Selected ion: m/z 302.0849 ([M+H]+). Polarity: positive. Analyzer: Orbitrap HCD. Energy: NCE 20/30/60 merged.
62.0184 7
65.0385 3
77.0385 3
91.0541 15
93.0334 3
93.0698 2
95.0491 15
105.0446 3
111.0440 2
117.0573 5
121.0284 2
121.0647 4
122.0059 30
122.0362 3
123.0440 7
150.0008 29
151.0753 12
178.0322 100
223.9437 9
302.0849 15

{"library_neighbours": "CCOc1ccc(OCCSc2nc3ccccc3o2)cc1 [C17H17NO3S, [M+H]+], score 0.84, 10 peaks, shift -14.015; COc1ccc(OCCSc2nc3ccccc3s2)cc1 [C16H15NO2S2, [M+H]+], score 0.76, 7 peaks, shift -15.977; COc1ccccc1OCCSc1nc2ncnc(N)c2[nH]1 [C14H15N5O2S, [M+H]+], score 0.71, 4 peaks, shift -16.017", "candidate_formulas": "C10H14F3NO6 (+1.0 ppm), C16H15NO3S (+1.2 ppm), C11H18F3NOS2 (-1.9 ppm), C8H19N3O5S2 (+3.4 ppm); 21 CHNOPSFCl formulas within 5 ppm", "formula": "C16H15NO3S", "fragments": "178.0322 C9H8NOS+; 151.0753 C9H11O2+; 150.0008 C7H4NOS+; 123.0440 C7H7O2+; 122.0059 C6H4NS+; 95.0491 C6H7O+; 91.0541 C7H7+; 62.0184 C2H6S+", "diagnostic_ions": "77.0385 = phenyl", "groups": "methoxy, thioether, benzene ring", "name": "2-(2-benzoxazol-2-ylthioethoxy)-1-methoxybenzene", "smiles": "COc1ccccc1OCCSc1nc2ccccc2o1"}
